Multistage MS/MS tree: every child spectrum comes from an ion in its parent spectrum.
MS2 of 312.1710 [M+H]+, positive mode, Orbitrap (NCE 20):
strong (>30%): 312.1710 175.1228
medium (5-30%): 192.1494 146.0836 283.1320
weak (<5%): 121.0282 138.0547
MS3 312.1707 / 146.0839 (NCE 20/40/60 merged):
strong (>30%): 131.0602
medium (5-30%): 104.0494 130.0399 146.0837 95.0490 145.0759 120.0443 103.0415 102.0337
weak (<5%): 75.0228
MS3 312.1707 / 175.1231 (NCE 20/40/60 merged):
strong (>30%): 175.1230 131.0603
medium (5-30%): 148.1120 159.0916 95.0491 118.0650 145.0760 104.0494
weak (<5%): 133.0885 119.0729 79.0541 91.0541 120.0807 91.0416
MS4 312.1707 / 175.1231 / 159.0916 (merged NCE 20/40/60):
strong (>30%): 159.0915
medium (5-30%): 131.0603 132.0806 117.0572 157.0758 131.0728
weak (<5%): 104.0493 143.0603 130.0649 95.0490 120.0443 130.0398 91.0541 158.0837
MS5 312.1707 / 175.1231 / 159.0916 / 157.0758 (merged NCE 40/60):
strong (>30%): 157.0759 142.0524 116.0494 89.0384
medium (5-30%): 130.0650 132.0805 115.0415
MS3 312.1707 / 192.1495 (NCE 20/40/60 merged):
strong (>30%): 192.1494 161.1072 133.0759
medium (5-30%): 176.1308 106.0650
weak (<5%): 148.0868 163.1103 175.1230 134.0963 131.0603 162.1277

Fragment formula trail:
C18H22N3O2+, minus C9H12NO2 gives C9H10N2+
C18H22N3O2+, minus C7H7NO2 gives C11H15N2+, minus CH4 gives C10H11N2+, minus H2 gives C10H9N2+
C18H22N3O2+, minus C7H4O2 gives C11H18N3+
formula	C18H21N3O2
smiles	CCN(CC)c1ccc(C=NNC(=O)c2ccc(O)cc2)cc1
